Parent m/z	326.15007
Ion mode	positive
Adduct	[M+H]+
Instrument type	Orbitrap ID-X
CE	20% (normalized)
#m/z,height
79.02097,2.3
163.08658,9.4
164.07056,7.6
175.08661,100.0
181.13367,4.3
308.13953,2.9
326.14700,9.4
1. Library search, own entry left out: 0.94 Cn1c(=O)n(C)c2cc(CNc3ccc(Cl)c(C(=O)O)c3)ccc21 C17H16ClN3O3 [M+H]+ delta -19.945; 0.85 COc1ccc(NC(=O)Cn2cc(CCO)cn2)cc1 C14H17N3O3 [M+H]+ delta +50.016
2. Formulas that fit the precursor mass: C18H19N3O3 (+0.5 ppm), C10H23N5O5S (+2.5 ppm), C15H20FN3O4 (-3.0 ppm); 19 CHNOPSFCl formulas within 5 ppm
3. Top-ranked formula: C18H19N3O3
4. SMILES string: Cc1ccc(C(=O)O)cc1NCc1ccc2c(c1)n(C)c(=O)n2C
